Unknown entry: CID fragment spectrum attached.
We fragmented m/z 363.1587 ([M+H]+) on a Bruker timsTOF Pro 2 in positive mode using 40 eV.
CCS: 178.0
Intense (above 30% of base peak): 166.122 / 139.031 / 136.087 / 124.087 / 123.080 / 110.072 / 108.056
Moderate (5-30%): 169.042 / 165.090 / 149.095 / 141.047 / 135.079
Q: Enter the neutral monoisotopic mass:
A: 362.1510
Q: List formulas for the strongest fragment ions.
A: 136.087 C7H10N3+, 124.087 C6H10N3+, 123.080 C8H11O+
Q: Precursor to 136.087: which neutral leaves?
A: C11H14ClNO2
Q: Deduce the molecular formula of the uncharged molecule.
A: C18H23ClN4O2
Q: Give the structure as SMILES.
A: Cc1cc(OCC(=O)N2CCN(c3cnn(C)c3)CC2)cc(C)c1Cl
